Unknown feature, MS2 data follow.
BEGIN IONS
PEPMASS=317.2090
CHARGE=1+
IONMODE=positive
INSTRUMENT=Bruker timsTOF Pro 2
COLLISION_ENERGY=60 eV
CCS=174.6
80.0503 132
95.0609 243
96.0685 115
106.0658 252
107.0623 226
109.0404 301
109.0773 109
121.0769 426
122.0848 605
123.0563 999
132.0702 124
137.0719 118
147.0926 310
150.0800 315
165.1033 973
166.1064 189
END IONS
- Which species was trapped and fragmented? [M+H]+
- Elemental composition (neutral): C16H24N6O
- Enter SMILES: n1c(C(C)(C)C)c(C(=O)N2CCCC(n3ccnn3)C2)cn1C
